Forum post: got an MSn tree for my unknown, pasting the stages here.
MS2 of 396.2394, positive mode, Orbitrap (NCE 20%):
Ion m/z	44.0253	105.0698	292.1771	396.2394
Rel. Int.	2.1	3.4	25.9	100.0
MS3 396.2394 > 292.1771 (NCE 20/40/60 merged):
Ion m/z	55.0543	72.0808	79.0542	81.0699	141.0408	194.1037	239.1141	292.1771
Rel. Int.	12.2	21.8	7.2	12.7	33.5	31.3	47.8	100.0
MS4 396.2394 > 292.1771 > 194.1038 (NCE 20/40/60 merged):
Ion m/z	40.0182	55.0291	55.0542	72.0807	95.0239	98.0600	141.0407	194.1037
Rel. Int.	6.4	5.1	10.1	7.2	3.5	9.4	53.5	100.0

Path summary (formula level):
C22H30N5O2+ -(C8H8)-> C14H22N5O2+ -(C6H10O)-> C8H12N5O+
Adduct: [M+H]+
Formula: C22H29N5O2
Smiles: O=C(c1nnc(N2CCC3(CCOC3)C2)n1CCc1ccccc1)N1CCCC1
